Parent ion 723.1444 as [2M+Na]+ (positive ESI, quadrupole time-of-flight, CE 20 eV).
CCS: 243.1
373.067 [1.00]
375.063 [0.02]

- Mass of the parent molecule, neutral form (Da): 350.0770
- Top-ranked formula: C13H19FN2O4S2
